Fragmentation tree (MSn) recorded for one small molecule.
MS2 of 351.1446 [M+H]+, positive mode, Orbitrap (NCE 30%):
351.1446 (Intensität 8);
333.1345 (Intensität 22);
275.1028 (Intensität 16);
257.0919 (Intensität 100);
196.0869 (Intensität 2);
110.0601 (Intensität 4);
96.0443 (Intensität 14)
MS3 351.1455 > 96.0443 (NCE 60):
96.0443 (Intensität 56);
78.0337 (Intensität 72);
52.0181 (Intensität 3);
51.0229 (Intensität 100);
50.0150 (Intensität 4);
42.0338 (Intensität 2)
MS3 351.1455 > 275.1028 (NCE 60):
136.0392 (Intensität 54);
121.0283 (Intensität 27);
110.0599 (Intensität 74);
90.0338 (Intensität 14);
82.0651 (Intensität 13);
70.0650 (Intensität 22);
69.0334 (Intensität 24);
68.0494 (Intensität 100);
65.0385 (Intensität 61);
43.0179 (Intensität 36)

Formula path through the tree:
C19H19N4O3+ -(C14H13N3O2)-> C5H6NO+
{"formula": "C19H18N4O3", "smiles": "c1(CC(=O)Nc2cccc(C(=O)Nc3ccccn3)c2)c(C)noc1C"}
